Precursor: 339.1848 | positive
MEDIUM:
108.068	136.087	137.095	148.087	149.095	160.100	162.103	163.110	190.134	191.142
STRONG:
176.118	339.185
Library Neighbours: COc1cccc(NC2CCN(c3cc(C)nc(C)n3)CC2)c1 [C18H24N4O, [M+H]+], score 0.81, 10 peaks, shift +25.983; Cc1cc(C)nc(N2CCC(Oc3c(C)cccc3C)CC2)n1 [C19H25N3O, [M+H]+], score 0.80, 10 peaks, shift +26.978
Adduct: [M+H]+
Neutral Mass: 338.1776
Formula: C16H26N4O2S
Fragments: 190.134 C11H16N3+, 176.118 C10H14N3+, 148.087 C8H10N3+, 137.095 C7H11N3+, 136.087 C7H10N3+
Groups: sulfonamide; piperidine; pyrimidine
Smiles: C1CCCCN1S(=O)(=O)C1CCN(c2ncnc(C)c2C)CC1
Instrument: Orbitrap ID-X
Collision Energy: stepped or merged NCE 20/45/60
